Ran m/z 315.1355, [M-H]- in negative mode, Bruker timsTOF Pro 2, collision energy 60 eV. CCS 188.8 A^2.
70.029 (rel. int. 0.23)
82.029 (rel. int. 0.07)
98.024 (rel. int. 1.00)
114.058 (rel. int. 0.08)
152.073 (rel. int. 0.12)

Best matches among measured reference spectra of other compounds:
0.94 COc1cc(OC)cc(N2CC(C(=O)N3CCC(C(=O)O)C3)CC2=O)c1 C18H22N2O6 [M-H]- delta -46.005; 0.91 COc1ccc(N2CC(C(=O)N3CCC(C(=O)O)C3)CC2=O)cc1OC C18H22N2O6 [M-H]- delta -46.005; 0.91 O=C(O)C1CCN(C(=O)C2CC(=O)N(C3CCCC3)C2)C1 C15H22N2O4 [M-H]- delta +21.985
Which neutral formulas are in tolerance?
C17H26ClFS (0.0 ppm), C17H20N2O4 (+1.5 ppm), C11H21N6O3P (+4.7 ppm), C12H20F4N2O3 (+5.6 ppm); 47 CHNOPSFCl formulas within 10 ppm
Which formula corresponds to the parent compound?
C17H20N2O4
Connectivity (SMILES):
Cc1ccc(N2CC(C(=O)N3CCC(C(=O)O)C3)CC2=O)cc1
Compound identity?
1-[1-(4-methylphenyl)-5-oxopyrrolidine-3-carbonyl]pyrrolidine-3-carboxylic acid
